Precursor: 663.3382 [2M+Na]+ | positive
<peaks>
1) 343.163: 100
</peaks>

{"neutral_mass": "320.1736", "formula": "C17H24N2O4", "precursor_ion": "C34H48N4NaO8+", "instrument": "Bruker timsTOF Pro 2", "collision_energy": "60 eV", "ccs": "250.3"}
